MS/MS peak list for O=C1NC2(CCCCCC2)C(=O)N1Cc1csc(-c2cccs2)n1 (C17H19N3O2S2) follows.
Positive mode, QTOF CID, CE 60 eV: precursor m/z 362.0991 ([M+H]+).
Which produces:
m/z       I [%]     annotation
181.9903  11
179.9943  100       C8H6NS2+
152.9832  21
136.0219  6
124.1124  4         C8H14N+
112.1125  21        C7H14N+
112.0021  3
110.0063  67
109.0112  4
95.0857   15        C7H11+
70.9952   91
67.0541   3         C5H7+
CCS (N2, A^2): 184.7
